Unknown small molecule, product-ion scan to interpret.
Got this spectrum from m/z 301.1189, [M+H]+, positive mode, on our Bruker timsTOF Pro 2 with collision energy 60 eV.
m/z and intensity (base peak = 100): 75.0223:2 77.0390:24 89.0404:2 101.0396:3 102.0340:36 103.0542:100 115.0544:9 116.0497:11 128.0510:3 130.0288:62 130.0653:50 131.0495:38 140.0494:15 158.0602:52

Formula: C16H16N2O4
Smiles: Cc1c(C(=O)NC2CC(C(=O)O)C2)[nH]c(=O)c2ccccc12
